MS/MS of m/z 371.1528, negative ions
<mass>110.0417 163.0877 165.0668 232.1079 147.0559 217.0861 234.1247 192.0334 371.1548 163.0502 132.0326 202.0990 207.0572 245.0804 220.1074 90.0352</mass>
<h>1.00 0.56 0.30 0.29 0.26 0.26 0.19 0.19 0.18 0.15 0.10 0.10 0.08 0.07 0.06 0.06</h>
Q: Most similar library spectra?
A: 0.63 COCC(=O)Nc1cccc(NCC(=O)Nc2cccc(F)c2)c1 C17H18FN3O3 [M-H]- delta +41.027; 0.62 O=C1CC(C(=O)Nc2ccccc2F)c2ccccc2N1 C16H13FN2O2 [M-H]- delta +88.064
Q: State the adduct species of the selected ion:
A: [M-H]-
Q: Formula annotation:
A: C19H21FN4O3
Q: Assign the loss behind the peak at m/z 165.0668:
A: C11H11FN2O
Q: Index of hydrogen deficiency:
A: 11
Q: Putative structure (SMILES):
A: CN(CC(=O)Nc1cccc(F)c1)C(=O)c1ccc(N2CCOCC2)nc1
Q: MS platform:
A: Bruker timsTOF Pro 2
Q: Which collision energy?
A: 40 eV
Q: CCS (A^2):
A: 196.7
